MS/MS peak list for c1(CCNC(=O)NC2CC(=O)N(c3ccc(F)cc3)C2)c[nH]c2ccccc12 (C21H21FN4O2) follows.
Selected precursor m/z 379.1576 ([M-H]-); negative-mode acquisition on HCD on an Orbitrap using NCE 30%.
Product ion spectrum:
s > 30 % at m/z 159.092	176.051	202.097.
m 5–30 % at m/z 59.025.
